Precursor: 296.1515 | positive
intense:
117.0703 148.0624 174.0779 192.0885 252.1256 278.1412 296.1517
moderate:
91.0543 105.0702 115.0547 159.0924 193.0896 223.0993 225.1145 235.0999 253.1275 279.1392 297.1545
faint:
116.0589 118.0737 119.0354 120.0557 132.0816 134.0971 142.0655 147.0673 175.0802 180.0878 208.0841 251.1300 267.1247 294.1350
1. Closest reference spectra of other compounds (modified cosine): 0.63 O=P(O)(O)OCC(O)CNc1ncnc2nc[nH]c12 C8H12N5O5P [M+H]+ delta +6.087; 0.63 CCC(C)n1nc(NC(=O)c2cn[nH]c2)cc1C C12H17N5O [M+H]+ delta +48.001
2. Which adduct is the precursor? [M+H]+
3. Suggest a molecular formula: C16H17N5O
4. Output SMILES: OCCn1ncc2c(N3CCc4ccccc4C3)ncnc21
5. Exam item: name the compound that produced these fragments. 2-[4-(1,2,3,4-tetrahydroisoquinolin-2-yl)-1H-pyrazolo[3,4-d]pyrimidin-1-yl]ethan-1-ol
6. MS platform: Bruker timsTOF Pro 2
7. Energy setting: 40 eV
8. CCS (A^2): 170.0
